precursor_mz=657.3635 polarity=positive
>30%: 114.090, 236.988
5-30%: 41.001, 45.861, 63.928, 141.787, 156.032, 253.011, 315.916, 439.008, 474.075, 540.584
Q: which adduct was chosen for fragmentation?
[2M+H]+
From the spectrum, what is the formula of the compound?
C19H24N2O3
In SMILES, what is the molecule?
Cc1cnc(-c2cccc(NC(=O)C3CCCOC3C(C)C)c2)o1
Instrument:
Bruker timsTOF Pro 2
CE:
40 eV
Collision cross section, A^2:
245.0
